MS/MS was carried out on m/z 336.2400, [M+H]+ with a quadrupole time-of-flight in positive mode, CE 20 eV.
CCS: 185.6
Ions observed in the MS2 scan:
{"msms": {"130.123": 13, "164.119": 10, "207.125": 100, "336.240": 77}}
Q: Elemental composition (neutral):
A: C17H29N5O2
Q: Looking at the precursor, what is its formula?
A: C17H30N5O2+
Q: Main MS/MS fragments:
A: 207.125 C10H15N4O+; 164.119 C9H14N3+; 130.123 C7H16NO+
Q: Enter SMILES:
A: CCC1(C)CN(C(=O)NC2CCCN(c3cnn(C)c3)C2)CCO1
